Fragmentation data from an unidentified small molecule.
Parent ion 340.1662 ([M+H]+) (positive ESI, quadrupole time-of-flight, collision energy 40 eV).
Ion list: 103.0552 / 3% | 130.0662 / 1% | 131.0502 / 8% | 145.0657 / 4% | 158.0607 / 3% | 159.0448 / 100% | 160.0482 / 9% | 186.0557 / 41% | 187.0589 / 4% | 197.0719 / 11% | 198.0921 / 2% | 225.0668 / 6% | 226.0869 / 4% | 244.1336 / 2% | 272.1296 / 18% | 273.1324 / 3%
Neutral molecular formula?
C19H21N3O3
Which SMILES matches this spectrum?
CCOC1(C)CN(C(=O)c2oc3ccccc3c2Cn2cccn2)C1
